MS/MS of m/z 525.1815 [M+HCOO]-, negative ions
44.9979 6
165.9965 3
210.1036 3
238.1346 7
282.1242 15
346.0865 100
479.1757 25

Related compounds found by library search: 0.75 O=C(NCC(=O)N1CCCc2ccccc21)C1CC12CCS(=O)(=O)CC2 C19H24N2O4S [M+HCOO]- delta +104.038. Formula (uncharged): C25H28N4O4S. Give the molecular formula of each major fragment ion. 479.1757 C25H27N4O4S-; 346.0865 C16H16N3O4S-; 238.1346 C15H16N3-. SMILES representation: CC(NC(=O)C1CCN(S(=O)(=O)c2ccc(C#N)cc2)CC1)C(=O)N1CCCc2ccccc21. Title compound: 1-(4-CYANOBENZENESULFONYL)-N-[1-OXO-1-(1,2,3,4-TETRAHYDROQUINOLIN-1-YL)PROPAN-2-YL]PIPERIDINE-4-CARBOXAMIDE. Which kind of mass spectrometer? Orbitrap ID-X. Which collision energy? 20% (normalized).
